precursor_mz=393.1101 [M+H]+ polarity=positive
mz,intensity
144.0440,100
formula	C21H17ClN4O2
fragments	144.0440 C9H6NO+
smiles	O=C(c1cccc2[nH]ccc12)N1CCCC1c1nc(-c2cccc(Cl)c2)no1
name	4-{2-[3-(3-CHLOROPHENYL)-1,2,4-OXADIAZOL-5-YL]PYRROLIDINE-1-CARBONYL}-1H-INDOLE
instrument	Orbitrap ID-X
collision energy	NCE 20
